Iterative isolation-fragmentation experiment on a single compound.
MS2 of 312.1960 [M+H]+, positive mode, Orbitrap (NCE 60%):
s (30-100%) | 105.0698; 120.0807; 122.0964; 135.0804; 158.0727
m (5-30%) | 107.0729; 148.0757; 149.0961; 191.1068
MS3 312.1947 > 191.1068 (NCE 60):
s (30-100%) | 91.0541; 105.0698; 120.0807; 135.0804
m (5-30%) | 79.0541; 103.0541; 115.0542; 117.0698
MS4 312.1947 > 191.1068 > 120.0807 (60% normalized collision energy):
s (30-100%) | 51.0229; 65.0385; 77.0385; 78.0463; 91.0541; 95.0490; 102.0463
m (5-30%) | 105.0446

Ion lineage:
C20H26NO2+ -(C8H11N)-> C12H15O2+
Suggest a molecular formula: C20H25NO2
Canonical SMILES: COc1ccc(CCCC(=O)Nc2cc(C)ccc2C)cc1C
